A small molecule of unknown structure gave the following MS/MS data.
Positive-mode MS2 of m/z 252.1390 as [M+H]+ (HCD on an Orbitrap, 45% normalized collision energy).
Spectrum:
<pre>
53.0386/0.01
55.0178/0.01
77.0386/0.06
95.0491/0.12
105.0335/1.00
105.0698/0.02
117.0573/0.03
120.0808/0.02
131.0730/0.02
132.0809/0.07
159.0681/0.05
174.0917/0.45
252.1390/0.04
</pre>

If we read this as [M+H]+, the neutral should be 252.1390 - 1.0073 = 251.1317 Da.
Formula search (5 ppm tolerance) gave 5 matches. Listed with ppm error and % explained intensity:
C9H19ClFN5 +1.7 ppm, 27%
C14H18FNO2 -1.7 ppm, 100%
C17H17NO +2.8 ppm, 100%
C7H15F2N7O +4.4 ppm, 43%
Rather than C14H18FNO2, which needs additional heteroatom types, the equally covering C17H17NO is selected (+2.8 ppm, RDBE 10).
Here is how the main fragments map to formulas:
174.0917 C11H12NO+, loss of benzene (C6H6)
159.0681 C10H9NO+, loss of C7H9
132.0809 C9H10N+, loss of C8H8O
117.0573 C8H7N+, loss of C9H11O
105.0335 C7H5O+, loss of C10H13N; benzoyl
77.0386 C6H5+, loss of C11H13NO; phenyl
Matched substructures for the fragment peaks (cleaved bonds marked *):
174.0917 *C(=O)C=CNc1cc(C)ccc1C
105.0335 *C(=O)c1ccccc1
77.0386 *c1ccccc1
Formula C17H17NO - structure Cc1ccc(C)c(NC=CC(=O)c2ccccc2)c1.
